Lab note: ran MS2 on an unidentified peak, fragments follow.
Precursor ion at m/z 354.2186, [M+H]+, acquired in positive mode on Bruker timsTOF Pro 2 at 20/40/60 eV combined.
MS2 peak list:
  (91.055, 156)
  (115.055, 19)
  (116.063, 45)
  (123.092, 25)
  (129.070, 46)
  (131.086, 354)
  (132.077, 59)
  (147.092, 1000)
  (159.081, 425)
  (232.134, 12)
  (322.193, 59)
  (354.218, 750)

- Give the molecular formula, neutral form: C21H27N3O2
- Annotation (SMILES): COC1CC(c2nc(C)c(C)[nH]2)N(C(=O)c2cccc3c2CCCC3)C1
- Common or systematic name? 2-[(2S,4R)-4-methoxy-1-(5,6,7,8-tetrahydronaphthalene-1-carbonyl)pyrrolidin-2-yl]-4,5-dimethyl-1H-imidazole
